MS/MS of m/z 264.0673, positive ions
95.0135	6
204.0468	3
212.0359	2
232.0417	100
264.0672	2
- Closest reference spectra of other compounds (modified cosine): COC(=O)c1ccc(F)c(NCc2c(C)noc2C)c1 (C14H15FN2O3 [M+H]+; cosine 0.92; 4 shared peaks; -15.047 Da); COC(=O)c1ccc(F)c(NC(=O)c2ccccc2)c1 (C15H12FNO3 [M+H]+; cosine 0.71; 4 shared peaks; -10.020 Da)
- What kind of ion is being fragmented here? [M+H]+
- State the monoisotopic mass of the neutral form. 263.0594
- Formulas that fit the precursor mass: C5H12ClF2N5O3 (+1.3 ppm), C13H10FNO4 (+2.4 ppm), C13H13NO3S (-6.0 ppm); 26 CHNOPSFCl formulas within 10 ppm
- Top-ranked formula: C13H10FNO4
- What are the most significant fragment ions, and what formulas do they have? 232.0417 C12H7FNO3+, 204.0468 C11H7FNO2+
- What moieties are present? ester, amide, methoxy, benzene ring, furan, aryl fluoride
- Canonical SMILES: COC(=O)c1ccc(F)c(NC(=O)c2ccoc2)c1
- Instrument: Bruker timsTOF Pro 2
- Which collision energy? 20 eV
- CCS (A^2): 157.1
